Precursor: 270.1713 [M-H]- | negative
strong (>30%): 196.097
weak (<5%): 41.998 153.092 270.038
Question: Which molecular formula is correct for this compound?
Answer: C14H25NO4
Question: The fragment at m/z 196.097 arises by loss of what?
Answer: C4H10O
Question: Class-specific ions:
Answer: 41.998 = cyanate
Question: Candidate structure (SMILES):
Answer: CC(C)(C)OC(=O)NC(CC1CCCCC1)C(=O)O
Question: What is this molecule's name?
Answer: Boc-dl-cha-oh
Question: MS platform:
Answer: Orbitrap ID-X
Question: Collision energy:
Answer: NCE 20%
